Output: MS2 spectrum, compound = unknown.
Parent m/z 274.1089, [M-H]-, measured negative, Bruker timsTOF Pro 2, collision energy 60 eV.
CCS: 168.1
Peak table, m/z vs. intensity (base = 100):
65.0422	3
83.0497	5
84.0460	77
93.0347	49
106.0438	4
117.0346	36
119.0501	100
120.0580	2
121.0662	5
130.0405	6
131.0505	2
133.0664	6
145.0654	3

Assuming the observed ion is [M-H]-, M is 274.1089 + 1.0073 = 275.1162 Da.
10 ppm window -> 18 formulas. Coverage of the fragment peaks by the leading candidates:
C8H17N7O2S -1.0 ppm, 98%
C15H17NO4 +1.5 ppm, 97%
C13H14FN5O -7.5 ppm, 100%
Parsimony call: C15H17NO4 (+1.5 ppm, RDBE 8) beats C13H14FN5O, which covers the fragments equally but needs more heteroatom kinds.
The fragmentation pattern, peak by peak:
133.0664 C9H9O-, loss of C6H7NO3
119.0501 C8H7O-, loss of C7H9NO3
117.0346 C8H5O-, loss of C7H11NO3
93.0347 C6H5O-, loss of C9H11NO3
84.0460 C4H6NO-, loss of C11H10O3
Matched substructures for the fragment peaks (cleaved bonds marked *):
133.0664 *C(*)C1COc2ccccc21
119.0501 *C1COc2ccccc21
117.0346 *C1COc2ccccc21
93.0347 *Oc1ccccc1*
Our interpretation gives 1-{[1-(2,3-dihydro-1-benzofuran-3-yl)ethyl]carbamoyl}cyclopropane-1-carboxylic acid (C15H17NO4): CC(NC(=O)C1(C(=O)O)CC1)C1COc2ccccc21
